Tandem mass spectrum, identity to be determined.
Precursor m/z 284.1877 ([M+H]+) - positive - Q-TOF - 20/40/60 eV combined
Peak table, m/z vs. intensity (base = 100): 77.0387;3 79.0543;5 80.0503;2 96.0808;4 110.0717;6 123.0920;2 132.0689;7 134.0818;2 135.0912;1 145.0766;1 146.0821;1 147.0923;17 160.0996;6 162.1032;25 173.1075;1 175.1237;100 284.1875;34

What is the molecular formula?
C16H21N5
Structure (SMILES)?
n1c(C2CCCN2c2cc(C)ncn2)[nH]c2c1CCCC2
